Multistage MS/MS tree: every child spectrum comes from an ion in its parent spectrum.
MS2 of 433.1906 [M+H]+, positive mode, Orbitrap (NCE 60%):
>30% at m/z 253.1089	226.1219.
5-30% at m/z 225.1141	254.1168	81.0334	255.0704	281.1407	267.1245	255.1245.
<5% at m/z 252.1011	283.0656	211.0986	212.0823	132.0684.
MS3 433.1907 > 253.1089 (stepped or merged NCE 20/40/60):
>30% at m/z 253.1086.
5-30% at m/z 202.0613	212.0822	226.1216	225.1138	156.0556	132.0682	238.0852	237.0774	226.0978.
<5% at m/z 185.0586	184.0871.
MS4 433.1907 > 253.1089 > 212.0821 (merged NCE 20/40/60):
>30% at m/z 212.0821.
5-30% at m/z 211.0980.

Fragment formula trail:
C21H29N4O4S+ -(C7H16O3S)-> C14H13N4O+ -(C2H3N)-> C12H10N3O+
Anyone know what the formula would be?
C21H28N4O4S
Structural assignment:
COCCOc1cc2nccc(Nc3n[nH]c(C)c3C)c2cc1S(=O)(=O)C(C)(C)C
Which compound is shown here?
RIP2 kinase inhibitor 2
